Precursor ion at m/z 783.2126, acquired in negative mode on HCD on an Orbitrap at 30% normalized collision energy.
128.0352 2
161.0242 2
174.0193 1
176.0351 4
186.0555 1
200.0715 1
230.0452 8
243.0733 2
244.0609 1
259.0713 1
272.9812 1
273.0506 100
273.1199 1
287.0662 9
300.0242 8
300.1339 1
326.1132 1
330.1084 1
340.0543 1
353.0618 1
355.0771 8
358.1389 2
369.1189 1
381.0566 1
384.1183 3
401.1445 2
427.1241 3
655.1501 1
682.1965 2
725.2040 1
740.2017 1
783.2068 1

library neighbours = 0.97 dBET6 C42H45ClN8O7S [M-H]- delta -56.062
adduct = [M-H]-
neutral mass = 784.2194
formula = C38H37ClN8O7S
smiles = Cc1sc2c(c1C)C(c1ccc(Cl)cc1)=NC(CC(=O)NCCCCNC(=O)COc1cccc3c1C(=O)N(C1CCC(=O)NC1=O)C3=O)c1nnc(C)n1-2
name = dBET1
